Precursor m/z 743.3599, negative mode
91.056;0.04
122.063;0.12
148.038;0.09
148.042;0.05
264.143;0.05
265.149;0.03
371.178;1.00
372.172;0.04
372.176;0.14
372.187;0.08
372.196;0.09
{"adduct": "[2M-H]-", "formula": "C24H24N2O2", "smiles": "O=C(CCc1ccc(=O)[nH]c1)NC(c1ccccc1)C1CC1c1ccccc1", "instrument": "Bruker timsTOF Pro 2", "collision_energy": "60 eV", "ccs": "269.9"}
